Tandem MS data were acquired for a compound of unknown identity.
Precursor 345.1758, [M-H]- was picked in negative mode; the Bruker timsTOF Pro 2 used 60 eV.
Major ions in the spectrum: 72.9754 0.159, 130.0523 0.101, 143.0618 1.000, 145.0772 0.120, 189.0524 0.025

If [M-H]- is correct, the neutral compound is 345.1758 + 1.0073 = 346.1831 Da.
Even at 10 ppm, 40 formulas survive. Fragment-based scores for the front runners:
C18H26N4OS +1.0 ppm, 91%
C13H21F3N8 -3.0 ppm, 87%
C11H23FN10S +5.4 ppm, 87%
Discriminating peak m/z 72.9754: C18H26N4OS explains as C2HOS-; C13H21F3N8 has no candidate.
Assigned: C18H26N4OS; ppm error +1.0; rings + double bonds 8.
Subformula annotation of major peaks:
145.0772 C9H9N2-, loss of C9H16N2OS
143.0618 C9H7N2-, loss of C9H18N2OS
130.0523 C8H6N2-, loss of C10H19N2OS
72.9754 C2HOS-, loss of C16H24N4
Fragment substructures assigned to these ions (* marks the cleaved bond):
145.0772 *C(C)c1nc2ccccc2[nH]1
143.0618 *C(C)c1nc2ccccc2[nH]1
130.0523 *C(*)c1nc2ccccc2[nH]1
72.9754 *SCC(*)=O
Everything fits c12ccccc1nc(C(C)SCC(=O)N1CCCN(CC)CC1)[nH]2, a C18H26N4OS molecule.
